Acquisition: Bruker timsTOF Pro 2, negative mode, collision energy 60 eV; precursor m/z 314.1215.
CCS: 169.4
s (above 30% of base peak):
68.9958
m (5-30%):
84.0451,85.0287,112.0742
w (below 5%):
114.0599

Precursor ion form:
[M+HCOO]-
Top-ranked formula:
C11H18F3NO3
Formula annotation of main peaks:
85.0287 C4H5O2-, 84.0451 C4H6NO-, 68.9958 CF3-
Proposed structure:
C(=O)(N1CCCC(O)(C(F)(F)F)CC1)C(C)(C)O
Which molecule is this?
2-hydroxy-1-[4-hydroxy-4-(trifluoromethyl)azepan-1-yl]-2-methylpropan-1-one
